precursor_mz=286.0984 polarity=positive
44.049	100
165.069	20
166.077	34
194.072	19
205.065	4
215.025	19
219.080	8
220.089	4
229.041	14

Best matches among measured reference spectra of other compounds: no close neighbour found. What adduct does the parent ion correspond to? [M+H]+. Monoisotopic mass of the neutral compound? 285.0920. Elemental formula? C17H16ClNO. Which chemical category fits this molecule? Organoheterocyclic compounds > Benzoxepines > Dibenzoxepines. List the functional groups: tertiary amine; benzene ring; pyrrolidine; aryl chloride. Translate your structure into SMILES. CN1CC2c3ccccc3Oc3ccc(Cl)cc3C2C1. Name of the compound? Asenapine. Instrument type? Orbitrap ID-X. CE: 60% (normalized).
